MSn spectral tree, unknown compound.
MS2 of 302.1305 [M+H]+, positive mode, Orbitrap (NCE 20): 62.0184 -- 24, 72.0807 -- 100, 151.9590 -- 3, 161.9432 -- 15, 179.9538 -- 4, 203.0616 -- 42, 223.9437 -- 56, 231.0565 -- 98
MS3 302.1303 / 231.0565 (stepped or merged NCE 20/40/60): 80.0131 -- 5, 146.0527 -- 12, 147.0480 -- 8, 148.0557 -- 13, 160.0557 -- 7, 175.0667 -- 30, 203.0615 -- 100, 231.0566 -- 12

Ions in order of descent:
C16H17FN3O2+, minus C4H9N gives C12H8FN2O2+
Q: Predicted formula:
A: C16H16FN3O2
Q: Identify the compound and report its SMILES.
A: c1cccc(F)c1-c1ccc(=O)n(CC(=O)N2CCCC2)n1
